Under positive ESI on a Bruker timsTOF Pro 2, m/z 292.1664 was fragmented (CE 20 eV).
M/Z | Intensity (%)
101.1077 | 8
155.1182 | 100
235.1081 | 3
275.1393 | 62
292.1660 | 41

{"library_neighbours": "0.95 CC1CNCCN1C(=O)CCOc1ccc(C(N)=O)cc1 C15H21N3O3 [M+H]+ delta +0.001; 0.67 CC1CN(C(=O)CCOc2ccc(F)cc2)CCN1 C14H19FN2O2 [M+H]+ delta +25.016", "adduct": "[M+H]+", "formula": "C15H21N3O3", "fragments": "275.1393 C15H19N2O3+; 155.1182 C8H15N2O+; 101.1077 C5H13N2+", "neutral_losses": "H3N (ammonia) to 275.1393", "smiles": "CC1CN(C(=O)CCOc2ccc(C(N)=O)cc2)CCN1"}
